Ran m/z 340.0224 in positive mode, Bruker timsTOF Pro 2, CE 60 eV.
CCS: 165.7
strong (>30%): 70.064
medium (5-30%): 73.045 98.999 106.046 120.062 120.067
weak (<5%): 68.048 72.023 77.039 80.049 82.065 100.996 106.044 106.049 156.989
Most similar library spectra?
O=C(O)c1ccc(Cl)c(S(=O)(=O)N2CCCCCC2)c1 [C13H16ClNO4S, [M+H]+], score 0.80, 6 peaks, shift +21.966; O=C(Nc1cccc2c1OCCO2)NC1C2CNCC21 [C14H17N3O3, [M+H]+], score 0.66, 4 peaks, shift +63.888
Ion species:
[M+H]+
Formula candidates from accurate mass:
C10H7Cl2N9O (+0.2 ppm), C7H16Cl2N3O6P (-0.7 ppm), C21H6FNOS (-0.9 ppm), C12H12ClF2NO4S (+2.2 ppm), C17H6FNO6 (-8.2 ppm); 114 CHNOPSFCl formulas within 10 ppm
Provide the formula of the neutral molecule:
C12H12ClF2NO4S
Major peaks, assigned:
120.062 C5H8F2N+, 106.046 C4H6F2N+, 70.064 C4H8N+
Moieties:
carboxylic acid, sulfonamide, benzene ring, aryl chloride
Q: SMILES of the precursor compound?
O=C(O)c1cc(Cl)cc(S(=O)(=O)N(CC(F)F)C2CC2)c1
